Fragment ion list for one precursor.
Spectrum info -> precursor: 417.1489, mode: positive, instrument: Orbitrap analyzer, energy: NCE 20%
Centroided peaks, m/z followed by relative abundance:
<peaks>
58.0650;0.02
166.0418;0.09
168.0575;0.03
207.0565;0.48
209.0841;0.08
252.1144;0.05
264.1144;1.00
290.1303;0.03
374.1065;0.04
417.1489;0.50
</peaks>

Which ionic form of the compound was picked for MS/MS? [M+H]+. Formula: C21H22ClFN4O2. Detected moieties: amide; aniline nitrogen; urea; benzene ring; aryl fluoride; aryl chloride. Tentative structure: Clc1ccccc1N1CCCN(C(=O)c2cc(N3CCNC3=O)ccc2F)CC1.
